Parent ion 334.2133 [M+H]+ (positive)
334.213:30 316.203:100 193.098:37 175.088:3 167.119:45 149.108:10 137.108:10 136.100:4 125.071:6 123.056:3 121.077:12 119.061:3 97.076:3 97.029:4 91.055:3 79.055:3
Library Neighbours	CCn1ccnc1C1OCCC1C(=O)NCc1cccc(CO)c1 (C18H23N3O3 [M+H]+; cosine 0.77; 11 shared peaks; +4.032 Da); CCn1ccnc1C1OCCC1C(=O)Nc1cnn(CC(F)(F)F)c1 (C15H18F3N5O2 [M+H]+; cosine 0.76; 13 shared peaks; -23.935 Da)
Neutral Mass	333.2052
Formula	C18H27N3O3
Neutral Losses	H2O (water) to 316.203
Smiles	CCn1ccnc1C1OCCC1C(=O)NCC1(C2(O)CCC2)CC1
Name	(2R,3R)-2-(1-ethyl-1H-imidazol-2-yl)-N-{[1-(1-hydroxycyclobutyl)cyclopropyl]methyl}oxolane-3-carboxamide
Instrument	Bruker timsTOF Pro 2
Collision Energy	20/40/60 eV combined
Ccs	183.6
